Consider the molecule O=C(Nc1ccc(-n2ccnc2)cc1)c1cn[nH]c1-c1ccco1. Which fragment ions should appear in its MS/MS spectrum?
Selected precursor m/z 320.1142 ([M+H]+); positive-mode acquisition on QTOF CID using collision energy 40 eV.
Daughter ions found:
Mz: [116.050, 131.061, 132.068, 133.077, 143.061, 144.068, 159.080, 160.087, 161.035, 161.072, 186.067, 234.103, 236.118, 264.114, 320.114]
ab: [7, 8, 13, 14, 6, 4, 39, 92, 57, 36, 100, 5, 4, 7, 59]
